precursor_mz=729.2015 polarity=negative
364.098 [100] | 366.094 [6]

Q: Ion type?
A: [2M-H]-
Q: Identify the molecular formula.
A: C19H16ClN5O
Q: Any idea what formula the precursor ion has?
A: C38H31Cl2N10O2-
Q: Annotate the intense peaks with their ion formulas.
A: 364.098 C19H15ClN5O-
Q: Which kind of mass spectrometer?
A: Bruker timsTOF Pro 2
Q: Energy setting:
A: 40 eV
Q: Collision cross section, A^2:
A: 254.3
